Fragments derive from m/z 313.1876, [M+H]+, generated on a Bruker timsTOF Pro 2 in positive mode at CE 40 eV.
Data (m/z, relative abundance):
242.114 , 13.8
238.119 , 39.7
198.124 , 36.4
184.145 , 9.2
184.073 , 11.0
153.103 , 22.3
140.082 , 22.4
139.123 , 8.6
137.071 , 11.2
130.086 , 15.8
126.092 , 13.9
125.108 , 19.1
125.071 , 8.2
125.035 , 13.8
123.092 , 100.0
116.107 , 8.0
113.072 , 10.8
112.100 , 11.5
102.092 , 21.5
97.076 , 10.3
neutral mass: 312.1798
fragments: 238.119 C11H16N3O3+, 198.124 C9H16N3O2+, 153.103 C8H13N2O+, 140.082 C6H10N3O+, 126.092 C7H12NO+, 125.108 C7H13N2+, 123.092 C7H11N2+, 102.092 C5H12NO+
formula: C14H24N4O4
groups: amide, methoxy, tertiary amine, piperazine
smiles: CCC1CN(C(=O)Cn2nc(C)oc2=O)CCN1CCOC
